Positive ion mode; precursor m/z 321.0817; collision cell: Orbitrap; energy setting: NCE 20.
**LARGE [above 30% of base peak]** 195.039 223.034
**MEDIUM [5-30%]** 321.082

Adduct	[M+H]+
Formula	C14H13FN4O2S
Precursor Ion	C14H14FN4O2S+
Fragments	223.034 C10H8FN2OS+; 195.039 C9H8FN2S+
Smiles	Cc1cc(NC(=O)CN(C)c2nc3c(F)cccc3s2)no1
